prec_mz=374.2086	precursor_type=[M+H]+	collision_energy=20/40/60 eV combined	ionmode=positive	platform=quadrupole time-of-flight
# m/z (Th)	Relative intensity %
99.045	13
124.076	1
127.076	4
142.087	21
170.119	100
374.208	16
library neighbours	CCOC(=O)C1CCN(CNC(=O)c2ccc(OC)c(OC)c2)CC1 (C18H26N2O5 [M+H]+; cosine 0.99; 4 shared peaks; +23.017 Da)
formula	C20H27N3O4
fragments	170.119 C9H16NO2+, 142.087 C7H12NO2+, 127.076 C7H11O2+, 99.045 C5H7O2+
rdbe	9
smiles	CC1(C)C(=O)Nc2ccccc2N1C(=O)CN1CCCC(C(=O)OCC)C1
